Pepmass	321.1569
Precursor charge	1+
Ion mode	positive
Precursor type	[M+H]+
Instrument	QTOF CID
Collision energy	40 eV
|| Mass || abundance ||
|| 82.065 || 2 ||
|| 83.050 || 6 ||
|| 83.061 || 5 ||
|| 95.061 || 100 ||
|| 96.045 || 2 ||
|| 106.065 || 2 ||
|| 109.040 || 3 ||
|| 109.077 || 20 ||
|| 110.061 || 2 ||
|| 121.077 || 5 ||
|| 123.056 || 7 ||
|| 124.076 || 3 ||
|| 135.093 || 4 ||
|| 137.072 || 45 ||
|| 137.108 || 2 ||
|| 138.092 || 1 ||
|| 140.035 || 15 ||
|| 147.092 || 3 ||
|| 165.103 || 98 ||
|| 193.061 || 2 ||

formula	C15H20N4O4
smiles	COCc1cc(C(=O)NC2CCCOC2c2cnn(C)c2)no1
